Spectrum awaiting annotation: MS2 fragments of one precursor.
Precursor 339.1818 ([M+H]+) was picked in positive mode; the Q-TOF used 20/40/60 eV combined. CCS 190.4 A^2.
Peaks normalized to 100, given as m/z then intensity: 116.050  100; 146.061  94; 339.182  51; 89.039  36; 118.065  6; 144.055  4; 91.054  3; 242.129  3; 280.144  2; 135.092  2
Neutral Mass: 338.1743
Formula: C19H22N4O2
Groups: lactam; methoxy; nitrile; benzene ring; pyrazole
Smiles: C1(=O)CCCC(c2c(C)nn(Cc3ccc(C#N)cc3OC)c2C)N1
